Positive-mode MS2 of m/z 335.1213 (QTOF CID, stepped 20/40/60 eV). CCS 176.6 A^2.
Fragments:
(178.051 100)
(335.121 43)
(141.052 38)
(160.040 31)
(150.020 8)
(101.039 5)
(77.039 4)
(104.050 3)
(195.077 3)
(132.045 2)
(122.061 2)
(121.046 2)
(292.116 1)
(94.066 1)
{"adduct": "[M+H]+", "candidate_formulas": "C17H16F2N2O3 (+3.4 ppm), C13H15FN8S (+4.7 ppm), C18H23O2PS (-4.8 ppm), C11H21ClF2N2O5 (+9.9 ppm); 76 CHNOPSFCl formulas within 10 ppm", "formula": "C17H16F2N2O3", "fragments": "178.051 C9H8NO3+, 150.020 C7H4NO3+, 141.052 C8H7F2+", "smiles": "Cc1cc(F)c(CNC(=O)c2coc3c2C(=O)NCCC3)c(F)c1"}
